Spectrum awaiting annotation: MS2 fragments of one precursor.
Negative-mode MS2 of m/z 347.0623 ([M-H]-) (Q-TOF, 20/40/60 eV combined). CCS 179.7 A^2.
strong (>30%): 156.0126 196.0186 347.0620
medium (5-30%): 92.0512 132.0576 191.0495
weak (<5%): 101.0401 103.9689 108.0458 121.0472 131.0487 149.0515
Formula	C15H13FN4O3S
Smiles	Cc1ccc(S(=O)(=O)Nc2nnc(-c3cc(F)ccc3C)o2)cn1
